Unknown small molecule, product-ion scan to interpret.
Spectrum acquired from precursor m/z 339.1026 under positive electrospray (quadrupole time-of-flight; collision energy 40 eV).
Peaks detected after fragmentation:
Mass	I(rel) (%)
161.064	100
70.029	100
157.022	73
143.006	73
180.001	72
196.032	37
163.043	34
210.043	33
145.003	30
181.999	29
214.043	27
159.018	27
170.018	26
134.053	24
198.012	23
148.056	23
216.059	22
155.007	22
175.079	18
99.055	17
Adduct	[M+H]+
Formula	C15H16ClFN4O2
Smiles	c1(Cl)cc(F)ccc1C1CN(C(=O)c2cnnn2CC)CCO1
